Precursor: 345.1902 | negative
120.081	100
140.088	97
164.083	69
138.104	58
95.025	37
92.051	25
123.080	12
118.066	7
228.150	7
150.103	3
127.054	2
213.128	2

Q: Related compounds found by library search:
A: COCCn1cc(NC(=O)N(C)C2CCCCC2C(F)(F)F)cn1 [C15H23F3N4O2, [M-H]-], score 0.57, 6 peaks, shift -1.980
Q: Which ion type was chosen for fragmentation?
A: [M-H]-
Q: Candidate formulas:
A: C10H27FN6O6 (-0.4 ppm), C18H31FO3S (-0.9 ppm), C16H25F3N4O (-1.6 ppm), C18H29ClF2N2 (-3.6 ppm), C18H28F2O4 (+5.5 ppm); 34 CHNOPSFCl formulas within 10 ppm
Q: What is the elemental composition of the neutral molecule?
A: C16H25F3N4O
Q: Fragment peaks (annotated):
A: 164.083 C8H10N3O-; 140.088 C8H11FN-; 138.104 C7H12N3-; 120.081 C8H10N-; 92.051 C6H6N-
Q: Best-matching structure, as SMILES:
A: CC(C)c1nn(C)cc1NC(=O)N(C)C1CCCCC1C(F)(F)F
Q: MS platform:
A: Bruker timsTOF Pro 2
Q: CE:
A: 40 eV
Q: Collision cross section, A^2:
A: 183.4
